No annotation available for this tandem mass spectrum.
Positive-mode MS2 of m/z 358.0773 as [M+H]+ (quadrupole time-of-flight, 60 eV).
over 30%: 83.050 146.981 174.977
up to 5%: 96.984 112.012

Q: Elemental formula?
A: C15H14ClF2N3O3
Q: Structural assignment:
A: n1oc(C2OCCC2CNC(=O)c2cc(F)c(Cl)cc2F)nc1C
